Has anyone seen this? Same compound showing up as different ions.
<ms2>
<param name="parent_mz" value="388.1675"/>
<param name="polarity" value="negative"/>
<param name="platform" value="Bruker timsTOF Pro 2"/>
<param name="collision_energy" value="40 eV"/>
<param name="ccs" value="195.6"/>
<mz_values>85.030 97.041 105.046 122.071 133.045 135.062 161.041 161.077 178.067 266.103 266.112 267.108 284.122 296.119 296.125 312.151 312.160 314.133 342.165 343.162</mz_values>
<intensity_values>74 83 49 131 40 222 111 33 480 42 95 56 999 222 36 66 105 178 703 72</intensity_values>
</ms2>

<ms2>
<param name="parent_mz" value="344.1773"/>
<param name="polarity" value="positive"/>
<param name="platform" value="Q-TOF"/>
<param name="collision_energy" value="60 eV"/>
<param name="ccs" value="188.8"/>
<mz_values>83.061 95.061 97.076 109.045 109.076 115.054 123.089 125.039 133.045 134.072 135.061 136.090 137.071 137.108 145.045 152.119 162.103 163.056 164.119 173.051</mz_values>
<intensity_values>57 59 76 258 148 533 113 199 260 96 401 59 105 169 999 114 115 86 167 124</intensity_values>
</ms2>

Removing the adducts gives 343.1693 from 388.1675 as [M+HCOO]-, 343.1700 from 344.1773 as [M+H]+.
1. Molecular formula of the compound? C19H22FN3O2
2. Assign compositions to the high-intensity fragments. from the [M+HCOO]- precursor, 342.165 C19H21FN3O2-; 314.133 C17H17FN3O2-; 284.122 C16H15FN3O-; 178.067 C10H9FNO-; 135.062 C9H8F-
3. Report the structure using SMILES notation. CCn1ccnc1C1OCCC1NC(=O)C1CC1c1ccc(F)cc1
